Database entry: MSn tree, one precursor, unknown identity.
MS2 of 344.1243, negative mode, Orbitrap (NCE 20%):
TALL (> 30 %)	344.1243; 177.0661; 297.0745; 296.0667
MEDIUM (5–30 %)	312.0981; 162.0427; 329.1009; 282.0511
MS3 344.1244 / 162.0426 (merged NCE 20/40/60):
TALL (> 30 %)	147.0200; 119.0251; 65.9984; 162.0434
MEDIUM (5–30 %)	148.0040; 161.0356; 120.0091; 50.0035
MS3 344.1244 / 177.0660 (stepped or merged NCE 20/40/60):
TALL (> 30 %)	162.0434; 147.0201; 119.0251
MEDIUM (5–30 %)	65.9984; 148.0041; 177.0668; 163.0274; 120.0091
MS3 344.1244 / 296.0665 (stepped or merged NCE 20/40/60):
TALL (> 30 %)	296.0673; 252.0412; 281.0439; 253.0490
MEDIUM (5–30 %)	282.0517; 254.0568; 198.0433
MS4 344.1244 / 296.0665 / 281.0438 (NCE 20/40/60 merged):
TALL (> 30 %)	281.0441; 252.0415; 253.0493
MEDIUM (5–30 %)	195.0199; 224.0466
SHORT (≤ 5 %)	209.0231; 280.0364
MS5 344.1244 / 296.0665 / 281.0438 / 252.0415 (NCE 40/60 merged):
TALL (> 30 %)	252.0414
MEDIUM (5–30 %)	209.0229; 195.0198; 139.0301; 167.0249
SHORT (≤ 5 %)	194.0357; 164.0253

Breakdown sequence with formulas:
C17H18N3O5-, minus C9H12NO3 gives C8H6N2O2-
C17H18N3O5-, minus C8H9NO3 gives C9H9N2O2-
C17H18N3O5-, minus C2H8O gives C15H10N3O4-, minus CH3 gives C14H7N3O4-, minus CHO gives C13H6N3O3-
1. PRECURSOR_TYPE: [M-H]-
2. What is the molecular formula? C17H19N3O5
3. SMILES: C(=O)(NN=Cc1cc(OC)c(OC)cc1OC)c1ccc(=O)n(C)c1
